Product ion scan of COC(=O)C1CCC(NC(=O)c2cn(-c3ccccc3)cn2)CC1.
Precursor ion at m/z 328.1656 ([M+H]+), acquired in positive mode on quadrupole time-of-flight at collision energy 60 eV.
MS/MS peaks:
strong (>30%): 116.0498 171.0560 [C10H7N2O+]
medium (5-30%): 77.0385 [C6H5+] 79.0542 [C6H7+] 81.0699 [C6H9+] 89.0387 [C7H5+] 92.0499 [C6H6N+] 104.0498 [C7H6N+] 143.0608 [C9H7N2+]
weak (<5%): 102.0340 110.0718 [C5H8N3+] 142.0528 [C9H6N2+] 144.0444
